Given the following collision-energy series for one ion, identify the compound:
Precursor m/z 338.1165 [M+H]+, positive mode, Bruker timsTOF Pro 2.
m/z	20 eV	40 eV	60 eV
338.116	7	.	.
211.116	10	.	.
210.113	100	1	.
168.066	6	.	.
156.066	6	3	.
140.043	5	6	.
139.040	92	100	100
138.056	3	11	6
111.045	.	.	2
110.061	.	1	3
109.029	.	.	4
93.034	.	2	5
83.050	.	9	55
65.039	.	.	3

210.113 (C11H16NO3+) dominates at low energy and 139.040 (C7H7O3+) at high energy.
- What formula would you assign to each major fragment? 210.113 C11H16NO3+; 139.040 C7H7O3+; 138.056 C7H8NO2+; 83.050 C5H7O+
- what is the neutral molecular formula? C17H20ClNO4
- Proposed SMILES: CCC(CNC(=O)c1oc(CO)cc1C)Oc1ccccc1Cl
